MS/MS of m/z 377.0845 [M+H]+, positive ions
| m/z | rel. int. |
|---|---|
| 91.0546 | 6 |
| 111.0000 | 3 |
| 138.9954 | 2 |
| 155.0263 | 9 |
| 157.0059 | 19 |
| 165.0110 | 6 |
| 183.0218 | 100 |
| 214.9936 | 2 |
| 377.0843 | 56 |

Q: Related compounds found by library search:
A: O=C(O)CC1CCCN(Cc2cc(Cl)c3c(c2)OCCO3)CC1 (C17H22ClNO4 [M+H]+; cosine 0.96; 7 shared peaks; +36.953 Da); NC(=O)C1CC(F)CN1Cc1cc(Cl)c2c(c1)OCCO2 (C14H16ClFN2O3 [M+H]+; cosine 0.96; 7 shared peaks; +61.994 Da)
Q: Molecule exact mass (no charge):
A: 376.0761
Q: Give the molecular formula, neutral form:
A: C17H17ClN4O2S
Q: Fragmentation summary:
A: 155.0263 C8H8ClO+, 111.0000 C6H4Cl+, 91.0546 C7H7+
Q: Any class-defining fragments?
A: 91.0546 = benzyl/tropylium
Q: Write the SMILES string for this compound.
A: Cc1nc2nc(SCc3cc(Cl)c4c(c3)OCCO4)nn2c(C)c1C
Q: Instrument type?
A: Bruker timsTOF Pro 2
Q: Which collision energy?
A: stepped 20/40/60 eV
Q: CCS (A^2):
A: 182.1
